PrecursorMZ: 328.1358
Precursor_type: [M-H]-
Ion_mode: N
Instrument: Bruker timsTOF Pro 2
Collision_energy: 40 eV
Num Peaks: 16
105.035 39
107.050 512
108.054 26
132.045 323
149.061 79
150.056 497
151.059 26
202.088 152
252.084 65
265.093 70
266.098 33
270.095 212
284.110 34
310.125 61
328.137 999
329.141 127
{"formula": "C19H20FNO3", "smiles": "Cc1ccc(C(=O)NC2(c3ccc(F)cc3)CCOCC2)c(O)c1", "name": "N-[4-(4-fluorophenyl)oxan-4-yl]-2-hydroxy-4-methylbenzamide"}
